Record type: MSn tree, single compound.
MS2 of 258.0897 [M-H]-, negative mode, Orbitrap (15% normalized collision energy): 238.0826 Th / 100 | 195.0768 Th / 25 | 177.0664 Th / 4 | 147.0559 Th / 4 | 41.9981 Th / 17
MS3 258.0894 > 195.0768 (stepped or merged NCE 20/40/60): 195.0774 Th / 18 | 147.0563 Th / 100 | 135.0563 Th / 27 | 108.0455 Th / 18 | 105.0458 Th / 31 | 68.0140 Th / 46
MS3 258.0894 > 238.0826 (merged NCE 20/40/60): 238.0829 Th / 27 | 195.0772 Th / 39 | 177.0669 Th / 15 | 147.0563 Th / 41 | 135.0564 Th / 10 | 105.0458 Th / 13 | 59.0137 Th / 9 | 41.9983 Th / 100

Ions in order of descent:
C10H13FN3O4- -(CH2FNO)-> C9H11N2O3-
C10H13FN3O4- -(FH)-> C10H12N3O4-
Q: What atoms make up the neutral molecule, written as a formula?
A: C10H14FN3O4
Q: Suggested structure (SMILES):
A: C1(CO)OC(n2ccc(N)nc2=O)C(C)(F)C1O
